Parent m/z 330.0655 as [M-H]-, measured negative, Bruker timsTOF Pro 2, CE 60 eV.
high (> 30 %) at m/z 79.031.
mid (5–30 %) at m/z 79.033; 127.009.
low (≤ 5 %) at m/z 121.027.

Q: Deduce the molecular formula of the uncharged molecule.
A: C16H14ClN3O3
Q: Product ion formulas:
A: 79.031 C4H3N2-
Q: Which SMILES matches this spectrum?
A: O=C(O)c1cnc(C(=O)NC2(c3ccccc3Cl)CCC2)cn1
